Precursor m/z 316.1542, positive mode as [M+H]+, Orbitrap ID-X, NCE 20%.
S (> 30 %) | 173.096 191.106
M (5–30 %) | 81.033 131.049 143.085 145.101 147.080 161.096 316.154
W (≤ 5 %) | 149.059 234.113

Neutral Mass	315.1471
Precursor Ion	C18H22NO4+
Fragments	191.106 C12H15O2+, 173.096 C12H13O+, 161.096 C11H13O+, 131.049 C9H7O+, 81.033 C5H5O+
Formula	C18H21NO4
Rdbe	9
Groups	amide; methoxy; benzene ring; furan
Smiles	c1cccc(C2(C(=O)NCc3ccco3)CCOCC2)c1OC
